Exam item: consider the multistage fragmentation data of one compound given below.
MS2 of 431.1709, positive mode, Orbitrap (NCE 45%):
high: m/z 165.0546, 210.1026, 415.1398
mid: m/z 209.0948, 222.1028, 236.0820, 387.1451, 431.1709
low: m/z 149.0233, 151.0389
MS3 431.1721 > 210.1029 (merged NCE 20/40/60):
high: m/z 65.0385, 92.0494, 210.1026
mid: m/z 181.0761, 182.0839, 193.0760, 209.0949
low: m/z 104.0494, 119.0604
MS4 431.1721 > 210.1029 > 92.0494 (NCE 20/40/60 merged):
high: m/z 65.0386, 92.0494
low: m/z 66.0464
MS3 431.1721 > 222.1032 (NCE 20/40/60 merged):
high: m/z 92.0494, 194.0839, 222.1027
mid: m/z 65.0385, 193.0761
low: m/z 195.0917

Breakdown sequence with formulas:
C24H23N4O4+ -(C11H11NO4)-> C13H12N3+ -(C7H6N2)-> C6H6N+
C24H23N4O4+ -(C10H11NO4)-> C14H12N3+
1. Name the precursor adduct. [M+H]+
2. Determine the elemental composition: C24H22N4O4
3. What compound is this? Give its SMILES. COc1ccc(C(=O)NCC(=O)Nc2ccc(-n3cnc4ccccc43)cc2)cc1OC
